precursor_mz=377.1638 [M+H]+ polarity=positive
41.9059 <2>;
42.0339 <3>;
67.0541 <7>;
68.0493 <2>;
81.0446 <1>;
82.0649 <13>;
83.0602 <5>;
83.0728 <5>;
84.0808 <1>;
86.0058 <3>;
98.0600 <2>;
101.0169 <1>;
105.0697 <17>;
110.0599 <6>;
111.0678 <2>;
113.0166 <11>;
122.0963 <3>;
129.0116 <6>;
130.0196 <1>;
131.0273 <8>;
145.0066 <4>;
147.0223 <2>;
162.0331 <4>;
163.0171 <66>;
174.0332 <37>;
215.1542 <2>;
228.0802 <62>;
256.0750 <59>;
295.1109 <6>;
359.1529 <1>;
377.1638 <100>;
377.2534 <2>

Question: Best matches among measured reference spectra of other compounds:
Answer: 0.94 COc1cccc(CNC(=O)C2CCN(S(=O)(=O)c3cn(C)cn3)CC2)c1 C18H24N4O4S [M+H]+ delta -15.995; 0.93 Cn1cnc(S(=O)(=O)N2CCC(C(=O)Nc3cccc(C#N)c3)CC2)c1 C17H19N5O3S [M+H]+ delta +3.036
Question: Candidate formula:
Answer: C18H24N4O3S
Question: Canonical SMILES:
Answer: Cn1cnc(S(=O)(=O)N2CCC(C(=O)NCCc3ccccc3)CC2)c1
Question: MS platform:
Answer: Orbitrap ID-X
Question: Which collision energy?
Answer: NCE 20/30/60 merged
